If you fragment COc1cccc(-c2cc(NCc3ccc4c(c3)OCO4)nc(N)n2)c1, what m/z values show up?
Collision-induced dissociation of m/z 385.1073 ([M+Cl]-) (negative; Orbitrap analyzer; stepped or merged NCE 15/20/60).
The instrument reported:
-----
	349.129	100% (C19H17N4O3-)
	41.014	6%
	93.034	6% (C6H5O-)
-----
